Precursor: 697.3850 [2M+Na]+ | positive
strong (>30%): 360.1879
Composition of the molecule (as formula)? C15H26F3N3O2. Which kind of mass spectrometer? Bruker timsTOF Pro 2. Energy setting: 20 eV. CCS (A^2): 251.1.
